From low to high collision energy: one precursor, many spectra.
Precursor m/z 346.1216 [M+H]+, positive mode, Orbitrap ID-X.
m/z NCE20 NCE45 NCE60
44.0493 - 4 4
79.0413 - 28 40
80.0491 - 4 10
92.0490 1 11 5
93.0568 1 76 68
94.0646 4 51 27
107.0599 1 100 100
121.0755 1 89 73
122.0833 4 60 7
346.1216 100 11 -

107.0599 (C6H7N2+) becomes the base peak at high energy, while 346.1216 (C17H20N3O3S+) holds that role at low energy.
1. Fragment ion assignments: 122.0833 C7H10N2+; 121.0755 C7H9N2+; 107.0599 C6H7N2+; 94.0646 C6H8N+; 93.0568 C6H7N+; 92.0490 C6H6N+; 79.0413 C5H5N+
2. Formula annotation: C17H19N3O3S
3. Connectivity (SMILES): CN(Cc1cccnc1)S(=O)(=O)c1ccc2c(c1)CCCC(=O)N2
